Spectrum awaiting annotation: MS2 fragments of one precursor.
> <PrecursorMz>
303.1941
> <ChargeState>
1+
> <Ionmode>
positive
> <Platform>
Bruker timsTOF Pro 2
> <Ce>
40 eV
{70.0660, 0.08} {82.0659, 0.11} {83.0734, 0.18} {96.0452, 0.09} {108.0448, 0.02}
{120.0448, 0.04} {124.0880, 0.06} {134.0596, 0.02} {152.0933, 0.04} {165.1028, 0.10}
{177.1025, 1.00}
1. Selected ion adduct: [M+H]+
2. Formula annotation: C15H22N6O
3. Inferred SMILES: CC(C)(C)n1nnnc1CN1CCC(Oc2cccnc2)C1
